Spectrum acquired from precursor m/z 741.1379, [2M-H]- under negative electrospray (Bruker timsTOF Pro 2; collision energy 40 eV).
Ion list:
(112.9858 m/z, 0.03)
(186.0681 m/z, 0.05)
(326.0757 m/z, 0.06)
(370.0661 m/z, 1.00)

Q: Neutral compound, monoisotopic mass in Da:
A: 371.0729
Q: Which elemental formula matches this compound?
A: C15H12F3N3O5
Q: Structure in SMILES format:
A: O=C(O)C1CN(C(=O)c2ccc(-c3noc(C(F)(F)F)n3)cc2)CCO1
Q: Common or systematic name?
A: 4-{4-[5-(trifluoromethyl)-1,2,4-oxadiazol-3-yl]benzoyl}morpholine-2-carboxylic acid
